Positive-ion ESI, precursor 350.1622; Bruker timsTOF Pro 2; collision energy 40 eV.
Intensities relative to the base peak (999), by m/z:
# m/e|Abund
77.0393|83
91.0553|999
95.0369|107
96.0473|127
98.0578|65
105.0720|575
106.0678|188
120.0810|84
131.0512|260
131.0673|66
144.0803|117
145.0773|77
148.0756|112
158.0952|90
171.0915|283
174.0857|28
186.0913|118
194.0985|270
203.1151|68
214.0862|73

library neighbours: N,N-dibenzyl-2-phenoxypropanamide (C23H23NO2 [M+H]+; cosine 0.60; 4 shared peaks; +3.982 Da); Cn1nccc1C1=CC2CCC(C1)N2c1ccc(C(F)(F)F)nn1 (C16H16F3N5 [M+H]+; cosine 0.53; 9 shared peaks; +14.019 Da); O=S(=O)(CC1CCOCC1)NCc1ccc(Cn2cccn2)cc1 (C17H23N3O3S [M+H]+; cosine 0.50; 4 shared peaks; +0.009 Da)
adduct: [M+H]+
candidate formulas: C12H24F4N3O2P (+2.0 ppm), C19H19N5O2 (+3.0 ppm), C11H20F5N5O2 (+3.5 ppm), C16H25F2NO3S (+7.5 ppm), C17H29Cl2NO2 (-7.5 ppm); 53 CHNOPSFCl formulas within 10 ppm
formula: C19H19N5O2
smiles: O=C(Cn1nnc2ccccc21)NC1CC(=O)N(Cc2ccccc2)C1
